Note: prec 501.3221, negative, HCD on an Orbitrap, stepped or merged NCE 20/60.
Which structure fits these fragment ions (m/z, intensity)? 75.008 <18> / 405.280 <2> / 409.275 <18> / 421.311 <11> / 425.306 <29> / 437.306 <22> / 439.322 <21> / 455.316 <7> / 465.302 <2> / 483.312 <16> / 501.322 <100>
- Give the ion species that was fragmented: [M-H]-
- Elemental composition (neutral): C30H46O6
- Enter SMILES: C12(C)CCC3(C(=O)O)CCC(C)(C)CC3C1=CCC1C3(C)CC(O)C(O)C(C)(C(=O)O)C3CCC12C
- What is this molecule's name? Medicagenic acid
